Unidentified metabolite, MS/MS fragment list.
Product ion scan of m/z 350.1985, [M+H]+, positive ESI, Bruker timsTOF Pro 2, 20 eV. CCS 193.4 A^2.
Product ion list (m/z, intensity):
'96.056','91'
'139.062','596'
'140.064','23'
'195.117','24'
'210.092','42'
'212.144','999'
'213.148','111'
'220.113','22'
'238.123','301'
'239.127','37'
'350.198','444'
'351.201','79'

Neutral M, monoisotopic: 349.1903. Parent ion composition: C20H24N5O+. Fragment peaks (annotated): 238.123 C16H16NO+, 212.144 C15H18N+, 210.092 C14H12NO+, 139.062 C5H7N4O+, 96.056 C4H6N3+. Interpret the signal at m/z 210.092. C14H12NO+. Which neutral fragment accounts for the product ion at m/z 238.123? C4H8N4. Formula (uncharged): C20H23N5O. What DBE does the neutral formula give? 12. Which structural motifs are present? urea; benzene ring; piperidine. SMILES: Cn1cnc(CNC(=O)N2CCC(c3cccc4ccccc34)CC2)n1.
